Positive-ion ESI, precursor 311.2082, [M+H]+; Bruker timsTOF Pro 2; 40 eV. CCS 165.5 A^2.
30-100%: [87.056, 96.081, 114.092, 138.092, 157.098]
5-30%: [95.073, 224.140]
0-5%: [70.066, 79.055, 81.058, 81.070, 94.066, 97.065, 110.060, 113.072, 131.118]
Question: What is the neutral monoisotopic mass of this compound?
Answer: 310.2005
Question: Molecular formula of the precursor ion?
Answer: C15H27N4O3+
Question: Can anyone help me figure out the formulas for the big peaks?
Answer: 157.098 C7H13N2O2+; 138.092 C8H12NO+; 114.092 C6H12NO+
Question: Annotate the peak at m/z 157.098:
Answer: C7H13N2O2+
Question: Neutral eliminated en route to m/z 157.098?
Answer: C8H14N2O
Question: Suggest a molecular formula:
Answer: C15H26N4O3
Question: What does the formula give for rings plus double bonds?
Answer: 5
Question: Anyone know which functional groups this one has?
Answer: tertiary amine, urea, morpholine
Question: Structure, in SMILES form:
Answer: Cc1noc(C)c1C(C)CNC(=O)NCCN1CCOCC1
